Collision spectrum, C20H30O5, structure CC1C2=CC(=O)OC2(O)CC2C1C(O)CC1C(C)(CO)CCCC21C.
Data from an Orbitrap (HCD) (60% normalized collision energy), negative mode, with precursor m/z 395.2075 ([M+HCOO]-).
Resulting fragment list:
# +++ [30-100%]
305.210
# ++ [5-30%]
303.195	287.200	273.185	271.169	245.189	121.065	106.042	44.998
# + [0-5%]
257.190	97.065	83.050
